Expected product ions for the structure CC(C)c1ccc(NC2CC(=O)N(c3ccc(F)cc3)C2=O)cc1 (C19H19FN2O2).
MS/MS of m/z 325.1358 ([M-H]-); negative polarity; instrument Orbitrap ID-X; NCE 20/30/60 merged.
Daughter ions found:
283.125 (100) <C17H16FN2O-> | 134.097 (82) <C9H12N-> | 110.041 (68) <C6H5FN-> | 190.031 (67) <C10H5FNO2-> | 325.136 (28) | 160.113 (25) <C11H14N-> | 214.087 (14) <C13H12NO2-> | 162.035 (11) | 136.020 (8) | 164.051 (7) | 188.108 (6) <C12H14NO-> | 228.118 (6) | 118.066 (4) <C8H8N-> | 41.998 (4) <CNO-> | 191.039 (3) <C10H6FNO2-> | 134.041 (3) <C8H5FN-> | 158.096 (2) <C11H12N-> | 173.084 (2) <C11H11NO-> | 186.092 (2) <C12H12NO->
